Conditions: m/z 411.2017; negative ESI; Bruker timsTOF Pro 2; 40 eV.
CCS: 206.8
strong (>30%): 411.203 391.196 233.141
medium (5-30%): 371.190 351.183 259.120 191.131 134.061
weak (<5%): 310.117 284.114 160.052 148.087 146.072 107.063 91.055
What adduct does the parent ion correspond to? [M-H]-
What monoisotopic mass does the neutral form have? 412.2086
Precursor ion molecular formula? C20H26F3N4O2-
Interpreted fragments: 391.196 C20H25F2N4O2-; 233.141 C12H17N4O-; 191.131 C10H15N4-
Note: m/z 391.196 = C20H25F2N4O2-
Determine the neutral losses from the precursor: FH (hydrogen fluoride) to 391.196
What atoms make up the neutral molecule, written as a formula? C20H27F3N4O2
Rings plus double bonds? 8
Structural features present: amide; tertiary amine; pyridine; piperazine; trifluoromethyl
Which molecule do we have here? N-{6-[(4-acetylpiperazin-1-yl)methyl]pyridin-2-yl}-3-(trifluoromethyl)cyclohexane-1-carboxamide
Structure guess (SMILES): CC(=O)N1CCN(Cc2cccc(NC(=O)C3CCCC(C(F)(F)F)C3)n2)CC1
